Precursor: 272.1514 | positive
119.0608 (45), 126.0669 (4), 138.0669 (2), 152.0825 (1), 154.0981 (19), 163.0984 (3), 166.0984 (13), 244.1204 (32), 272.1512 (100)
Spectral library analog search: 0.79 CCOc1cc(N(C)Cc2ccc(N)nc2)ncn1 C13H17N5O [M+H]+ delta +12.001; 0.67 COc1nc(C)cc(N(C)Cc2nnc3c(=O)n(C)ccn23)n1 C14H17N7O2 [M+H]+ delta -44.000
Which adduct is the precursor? [M+H]+
Formulas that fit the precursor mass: C11H18FN5O2 (-1.2 ppm), C14H17N5O (+3.0 ppm), C14H25NS2 (+4.7 ppm), C13H21NO5 (+7.9 ppm), C11H23F2NO2S (+8.7 ppm); 14 CHNOPSFCl formulas within 10 ppm
What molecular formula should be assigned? C14H17N5O
Fragment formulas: 244.1204 C12H14N5O+, 166.0984 C8H12N3O+, 154.0981 C7H12N3O+, 126.0669 C5H8N3O+, 119.0608 C7H7N2+
Neutral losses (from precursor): C2H4 (ethylene) to 244.1204
Report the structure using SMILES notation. C#CCn1cc(CN(C)c2cc(OCC)ncn2)cn1
Which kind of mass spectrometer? Bruker timsTOF Pro 2
CE: 20 eV
CCS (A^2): 165.0
